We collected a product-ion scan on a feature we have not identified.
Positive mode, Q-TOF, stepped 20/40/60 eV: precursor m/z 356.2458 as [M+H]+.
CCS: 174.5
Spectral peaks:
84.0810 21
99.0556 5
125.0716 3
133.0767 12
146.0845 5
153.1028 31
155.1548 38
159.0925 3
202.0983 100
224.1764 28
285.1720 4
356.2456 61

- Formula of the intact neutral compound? C20H29N5O
- Can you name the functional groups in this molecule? tertiary amine, urea, benzene ring, pyrrolidine, imidazole
- Assigned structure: c1ccc2c(c1)nc(C)n2CCNC(=O)N1CCCC1CN1CCCC1
